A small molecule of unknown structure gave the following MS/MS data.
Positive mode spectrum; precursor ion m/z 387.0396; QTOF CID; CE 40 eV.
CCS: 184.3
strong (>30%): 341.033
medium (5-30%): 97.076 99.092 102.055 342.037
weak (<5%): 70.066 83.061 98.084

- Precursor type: [M+H]+
- What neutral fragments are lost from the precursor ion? CH2O2 (formic acid (or H2O + CO)) to 341.033
- Which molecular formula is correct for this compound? C13H14ClF3N2O4S
- Give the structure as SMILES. O=C(O)CN1CCN(S(=O)(=O)c2cc(C(F)(F)F)ccc2Cl)CC1
